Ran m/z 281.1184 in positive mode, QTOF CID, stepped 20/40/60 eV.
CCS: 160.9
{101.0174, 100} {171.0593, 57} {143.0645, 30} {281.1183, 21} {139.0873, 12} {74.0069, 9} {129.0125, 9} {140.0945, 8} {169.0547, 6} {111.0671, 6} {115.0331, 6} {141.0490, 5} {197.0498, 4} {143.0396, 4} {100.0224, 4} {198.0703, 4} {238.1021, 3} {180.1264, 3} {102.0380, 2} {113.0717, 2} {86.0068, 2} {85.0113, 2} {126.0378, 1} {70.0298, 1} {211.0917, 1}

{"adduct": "[M+H]+", "formula": "C11H16N6OS", "groups": "thioether", "smiles": "n1c(C(C)C)noc1C(C)Sc1nnnn1CC=C"}
